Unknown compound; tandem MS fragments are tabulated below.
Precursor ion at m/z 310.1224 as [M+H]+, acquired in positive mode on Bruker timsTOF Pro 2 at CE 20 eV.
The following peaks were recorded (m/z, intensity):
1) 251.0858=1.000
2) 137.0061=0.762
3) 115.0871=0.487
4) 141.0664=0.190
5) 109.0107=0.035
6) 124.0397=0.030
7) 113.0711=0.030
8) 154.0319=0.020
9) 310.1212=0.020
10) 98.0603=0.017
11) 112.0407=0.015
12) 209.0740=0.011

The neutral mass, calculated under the [M+H]+ assumption, is 310.1224 - 1.0073 = 309.1151 Da.
Mass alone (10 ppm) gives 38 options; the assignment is C14H19N3O3S, error +1.3 ppm, RDBE 7.
Fragment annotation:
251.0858 C12H15N2O2S+, loss of C2H5NO
141.0664 C6H9N2O2+, loss of C8H11NOS
137.0061 C7H5OS+, loss of C7H15N3O2
124.0397 C6H6NO2+, loss of C8H14N2OS
115.0871 C5H11N2O+, loss of C9H9NO2S
113.0711 C5H9N2O+, loss of C9H11NO2S
109.0107 C6H5S+, loss of C8H15N3O3
Likely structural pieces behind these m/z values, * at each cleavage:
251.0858 *C(CC(=O)N1CCC(C(N)=O)C1)c1cccs1
141.0664 *C(=O)N1CCC(C(N)=O)C1
137.0061 *C(=O)CC(*)c1cccs1
124.0397 *C(=O)C1CCN(C(*)=O)C1
Structure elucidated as CC(=O)NC(CC(=O)N1CCC(C(N)=O)C1)c1cccs1; its formula is C14H19N3O3S.
